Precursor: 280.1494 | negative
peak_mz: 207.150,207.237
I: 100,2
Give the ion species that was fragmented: [M-H]-
Possible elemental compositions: C14H23N3OS (+1.8 ppm), C9H18F3N7 (-3.2 ppm), C7H20FN9S (+7.2 ppm), C16H21F2NO (-8.7 ppm); 15 CHNOPSFCl formulas within 10 ppm
Anyone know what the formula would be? C14H23N3OS
Candidate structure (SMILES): CCCCC1CCC(C(=O)Nc2nnc(C)s2)CC1
Instrument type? Bruker timsTOF Pro 2
Collision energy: 40 eV
Collision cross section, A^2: 178.1
